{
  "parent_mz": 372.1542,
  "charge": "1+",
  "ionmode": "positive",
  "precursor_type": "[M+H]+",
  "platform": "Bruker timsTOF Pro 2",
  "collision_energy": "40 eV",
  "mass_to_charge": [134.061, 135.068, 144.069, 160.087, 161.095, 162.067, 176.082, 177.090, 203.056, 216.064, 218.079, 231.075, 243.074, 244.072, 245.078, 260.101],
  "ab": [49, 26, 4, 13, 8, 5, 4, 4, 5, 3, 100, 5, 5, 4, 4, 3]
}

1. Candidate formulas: C17H20F3N3O3 (+3.4 ppm), C12H18F5N7O (-6.4 ppm), C10H26N7O4PS (-9.5 ppm); 81 CHNOPSFCl formulas within 10 ppm
2. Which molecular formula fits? C17H20F3N3O3
3. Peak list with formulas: 218.079 C10H11F3NO+; 216.064 C10H9F3NO+; 203.056 C9H8F3NO+; 160.087 C9H10N3+; 135.068 C8H9NO+
4. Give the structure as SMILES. Cc1ccc(NCc2noc(C3CCOCC3)n2)c(OCC(F)(F)F)c1
